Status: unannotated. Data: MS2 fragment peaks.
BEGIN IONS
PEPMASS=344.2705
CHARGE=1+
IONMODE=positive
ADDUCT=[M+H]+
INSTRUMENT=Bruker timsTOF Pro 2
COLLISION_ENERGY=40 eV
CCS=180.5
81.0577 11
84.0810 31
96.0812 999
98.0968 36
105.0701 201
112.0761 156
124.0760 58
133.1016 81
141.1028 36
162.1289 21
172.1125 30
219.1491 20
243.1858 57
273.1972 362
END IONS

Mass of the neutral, [M+H]+ basis: 344.2705 - 1.0073 = 343.2632 Da
Filtering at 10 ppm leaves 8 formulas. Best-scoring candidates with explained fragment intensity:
C18H34FN3O2 -0.8 ppm, 64%
C21H33N3O +2.5 ppm, 99%
C14H30FN9 +7.0 ppm, 68%
Fragment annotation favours C21H33N3O, with a +2.5 ppm error and RDBE of 7.
Fragment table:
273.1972 C17H25N2O+, loss of pyrrolidine (C4H9N)
243.1858 C16H23N2+, loss of C5H11NO
133.1016 C10H13+, loss of C11H21N3O
124.0760 C7H10NO+, loss of C14H24N2
112.0761 C6H10NO+, loss of C15H24N2
105.0701 C8H9+, loss of C13H25N3O
96.0812 C6H10N+, loss of C15H24N2O
With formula C21H33N3O, the structure that explains the spectrum is Cc1ccccc1CC(C)NC(=O)CN1CCCC(N2CCCC2)C1.
